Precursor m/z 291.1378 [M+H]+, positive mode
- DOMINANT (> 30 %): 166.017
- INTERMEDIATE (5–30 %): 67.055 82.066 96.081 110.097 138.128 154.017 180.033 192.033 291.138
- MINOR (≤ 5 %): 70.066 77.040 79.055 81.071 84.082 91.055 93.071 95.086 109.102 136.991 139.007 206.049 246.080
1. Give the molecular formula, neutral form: C15H19ClN4
2. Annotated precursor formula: C15H20ClN4+
3. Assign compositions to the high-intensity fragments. 192.033 C9H7ClN3+, 180.033 C8H7ClN3+, 166.017 C7H5ClN3+, 154.017 C6H5ClN3+, 138.128 C9H16N+, 110.097 C7H12N+, 96.081 C6H10N+, 82.066 C5H8N+
4. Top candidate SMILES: N#Cc1cnc(N2CCCC(C3CCNC3)C2)c(Cl)c1
5. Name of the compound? 5-chloro-6-[3-(pyrrolidin-3-yl)piperidin-1-yl]pyridine-3-carbonitrile
6. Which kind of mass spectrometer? Bruker timsTOF Pro 2
7. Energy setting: 40 eV
8. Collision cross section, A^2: 170.6
